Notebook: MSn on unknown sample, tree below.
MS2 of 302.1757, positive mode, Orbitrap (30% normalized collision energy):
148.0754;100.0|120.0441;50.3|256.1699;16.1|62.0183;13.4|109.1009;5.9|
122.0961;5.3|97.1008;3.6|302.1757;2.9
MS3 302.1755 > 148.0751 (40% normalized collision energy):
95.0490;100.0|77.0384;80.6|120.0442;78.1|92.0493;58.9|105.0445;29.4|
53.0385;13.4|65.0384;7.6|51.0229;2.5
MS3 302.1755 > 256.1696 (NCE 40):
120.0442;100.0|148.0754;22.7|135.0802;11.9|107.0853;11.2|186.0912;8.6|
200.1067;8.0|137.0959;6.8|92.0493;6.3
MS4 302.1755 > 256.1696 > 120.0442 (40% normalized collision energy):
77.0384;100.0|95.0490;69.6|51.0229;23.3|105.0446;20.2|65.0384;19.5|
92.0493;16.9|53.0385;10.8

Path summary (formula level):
C18H24NO3+ -(C9H14O2)-> C9H10NO+
C18H24NO3+ -(CH2O2)-> C17H22NO+ -(C10H16)-> C7H6NO+
1. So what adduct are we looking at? [M+H]+
2. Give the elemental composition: C18H23NO3
3. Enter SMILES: CCN(C(=O)C12CCC(C)(C(=O)O1)C2(C)C)c1ccccc1
4. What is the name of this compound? N-ethyl-4,7,7-trimethyl-3-oxo-N-phenyl-2-oxabicyclo[2.2.1]heptane-1-carboxamide
